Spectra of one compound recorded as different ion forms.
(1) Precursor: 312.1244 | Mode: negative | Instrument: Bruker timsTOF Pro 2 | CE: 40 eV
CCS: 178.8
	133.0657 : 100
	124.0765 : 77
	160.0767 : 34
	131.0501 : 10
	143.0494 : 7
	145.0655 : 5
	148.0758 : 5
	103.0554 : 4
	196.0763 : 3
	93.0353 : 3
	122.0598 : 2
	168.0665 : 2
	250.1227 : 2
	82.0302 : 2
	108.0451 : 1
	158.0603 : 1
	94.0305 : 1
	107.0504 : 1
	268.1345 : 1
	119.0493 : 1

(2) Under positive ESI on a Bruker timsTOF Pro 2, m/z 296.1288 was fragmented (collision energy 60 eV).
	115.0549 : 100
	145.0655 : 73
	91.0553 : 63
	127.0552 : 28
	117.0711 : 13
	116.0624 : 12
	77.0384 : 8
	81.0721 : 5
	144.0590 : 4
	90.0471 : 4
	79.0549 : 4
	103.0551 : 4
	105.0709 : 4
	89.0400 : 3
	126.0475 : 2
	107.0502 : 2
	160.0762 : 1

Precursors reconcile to 313.1317 from 312.1244 as [M-H]-, 313.1321 from 296.1288 as [M+H-H2O]+.
Question: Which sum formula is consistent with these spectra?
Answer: C18H19NO4
Question: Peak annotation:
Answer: from the [M+H-H2O]+ precursor, 145.0655 C10H9O+; 127.0552 C10H7+; 117.0711 C9H9+; 115.0549 C9H7+; 91.0553 C7H7+
Question: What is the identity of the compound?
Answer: 5-{[(3-methyl-1-benzofuran-2-yl)methyl]carbamoyl}spiro[2.3]hexane-1-carboxylic acid
Question: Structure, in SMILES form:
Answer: O=C(NCc1oc2ccccc2c1C)C1CC2(C1)CC2C(=O)O
